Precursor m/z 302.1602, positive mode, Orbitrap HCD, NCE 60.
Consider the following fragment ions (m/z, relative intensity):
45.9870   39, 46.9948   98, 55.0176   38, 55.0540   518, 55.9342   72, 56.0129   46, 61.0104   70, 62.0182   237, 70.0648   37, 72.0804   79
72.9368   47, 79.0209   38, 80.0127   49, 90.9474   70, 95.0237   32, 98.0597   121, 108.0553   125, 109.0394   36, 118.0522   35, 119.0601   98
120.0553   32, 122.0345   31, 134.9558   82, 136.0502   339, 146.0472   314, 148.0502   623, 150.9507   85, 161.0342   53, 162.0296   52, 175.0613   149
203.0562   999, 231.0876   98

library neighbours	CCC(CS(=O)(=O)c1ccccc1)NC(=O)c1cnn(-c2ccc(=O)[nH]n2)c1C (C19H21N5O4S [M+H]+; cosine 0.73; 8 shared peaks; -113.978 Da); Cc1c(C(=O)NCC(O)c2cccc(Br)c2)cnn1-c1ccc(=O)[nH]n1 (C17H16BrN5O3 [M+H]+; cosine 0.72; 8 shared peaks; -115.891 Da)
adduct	[M+H]+
candidate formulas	C15H27NOS2 (-1.6 ppm), C15H19N5O2 (-3.2 ppm), C9H24ClN5O4 (+4.1 ppm), C8H24N5O5P (+4.7 ppm); 13 CHNOPSFCl formulas within 5 ppm
formula	C15H19N5O2
fragments	203.0562 C9H7N4O2+, 148.0502 C7H6N3O+, 55.0540 C4H7+
groups	amide, pyrrolidine, pyrazole
smiles	CCOc1ccc(-n2ncc(C(=O)N3CCCC3)c2C)nn1
